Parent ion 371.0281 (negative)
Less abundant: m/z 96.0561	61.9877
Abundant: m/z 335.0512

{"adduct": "[M+Cl]-", "formula": "C14H17BrN4O", "fragments": "335.0512 C14H16BrN4O-, 96.0561 C4H6N3-", "smiles": "Cc1nc(C)n(CC(C)C(=O)Nc2ccc(Br)cc2)n1", "name": "N-(4-bromophenyl)-3-(3,5-dimethyl-1H-1,2,4-triazol-1-yl)-2-methylpropanamide", "instrument": "Orbitrap ID-X", "collision_energy": "NCE 20"}
